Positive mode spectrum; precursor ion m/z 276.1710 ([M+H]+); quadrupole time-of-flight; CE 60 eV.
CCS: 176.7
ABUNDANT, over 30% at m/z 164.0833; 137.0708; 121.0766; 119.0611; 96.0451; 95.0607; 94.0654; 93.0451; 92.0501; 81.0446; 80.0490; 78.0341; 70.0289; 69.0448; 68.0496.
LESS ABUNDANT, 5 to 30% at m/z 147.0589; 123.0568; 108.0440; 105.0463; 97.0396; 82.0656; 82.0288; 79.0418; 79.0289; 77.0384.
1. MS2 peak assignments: 121.0766 C7H9N2+; 119.0611 C7H7N2+; 92.0501 C6H6N+
2. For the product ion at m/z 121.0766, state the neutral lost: C8H13NO2
3. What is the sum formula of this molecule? C15H21N3O2
4. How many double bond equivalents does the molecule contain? 7
5. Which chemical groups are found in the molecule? amide; pyrimidine
6. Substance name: 2-cyclopropyl-N-(2,2-dimethyloxan-4-yl)pyrimidine-5-carboxamide
7. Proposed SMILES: CC1(C)CC(NC(=O)c2cnc(C3CC3)nc2)CCO1
